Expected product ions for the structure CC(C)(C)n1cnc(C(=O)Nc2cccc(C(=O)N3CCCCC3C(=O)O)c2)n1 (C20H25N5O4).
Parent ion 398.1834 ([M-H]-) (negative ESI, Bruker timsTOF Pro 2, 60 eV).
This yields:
above 30% of base peak: m/z 124.088 [C6H10N3-]
5-30%: m/z 66.010 [C2N3-], 68.026 [C2H2N3-], 97.078, 108.056 [C5H6N3-], 110.061 [C6H8NO-], 186.054, 187.062 [C9H7N4O-], 199.087 [C12H11N2O-], 227.083 [C13H11N2O2-], 267.073, 270.136 [C14H16N5O-], 294.100 [C15H12N5O2-], 296.116 [C15H14N5O2-]
below 5%: m/z 81.045, 159.055 [C9H7N2O-], 185.034 [C10H5N2O2-], 197.072 [C12H9N2O-], 201.103 [C12H13N2O-], 212.070 [C13H10NO2-]
Ion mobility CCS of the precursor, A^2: 193.7
